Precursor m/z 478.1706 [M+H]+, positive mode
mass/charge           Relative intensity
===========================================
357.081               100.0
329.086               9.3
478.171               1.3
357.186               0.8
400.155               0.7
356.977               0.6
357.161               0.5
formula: C25H24FN5O2S
rdbe: 16
smiles: O=C(Cn1nc(-c2ccc(F)cc2)c2sc(N3CCCC3)nc2c1=O)NCCc1ccccc1
instrument: Orbitrap ID-X
collision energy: 20% (normalized)
